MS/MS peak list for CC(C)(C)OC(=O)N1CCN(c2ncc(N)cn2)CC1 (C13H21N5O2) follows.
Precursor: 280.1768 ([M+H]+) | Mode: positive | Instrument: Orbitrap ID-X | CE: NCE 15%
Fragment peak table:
tall: 180.1244 [C8H14N5+]	224.1144 [C9H14N5O2+]
medium: 137.0822 [C6H9N4+]
short: 57.0699 [C4H9+]
